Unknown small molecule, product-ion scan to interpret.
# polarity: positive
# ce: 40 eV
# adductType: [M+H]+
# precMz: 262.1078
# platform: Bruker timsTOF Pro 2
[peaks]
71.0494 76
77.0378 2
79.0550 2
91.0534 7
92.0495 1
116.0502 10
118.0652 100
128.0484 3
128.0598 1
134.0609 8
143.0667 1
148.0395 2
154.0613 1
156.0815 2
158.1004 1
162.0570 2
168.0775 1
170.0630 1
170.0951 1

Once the [M+H]+ adduct is accounted for, M = 262.1078 - 1.0073 = 261.1005 Da.
Mass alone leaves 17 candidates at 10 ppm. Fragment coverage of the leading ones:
C14H15NO4 +1.6 ppm, 93%
C8H16N5O3P +5.5 ppm, 90%
C7H12FN7O3 +7.5 ppm, 95%
C12H12FN5O -7.9 ppm, 90%
Fragment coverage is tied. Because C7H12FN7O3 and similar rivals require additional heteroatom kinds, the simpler C14H15NO4 is chosen (+1.6 ppm; RDBE 8).
Key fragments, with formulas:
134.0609 C8H8NO+, loss of C6H8O3
128.0484 C9H6N+, loss of C5H10O4
118.0652 C8H8N+, loss of C6H8O4
116.0502 C8H6N+, loss of C6H10O4
91.0534 C7H7+, loss of C7H9NO4; benzyl/tropylium
71.0494 C4H7O+, loss of C10H9NO3
Conclusion: 1-(oxolane-2-carbonyl)-2,3-dihydro-1H-indole-3-carboxylic acid, C14H15NO4, c12ccccc1C(C(=O)O)CN2C(=O)C1CCCO1.
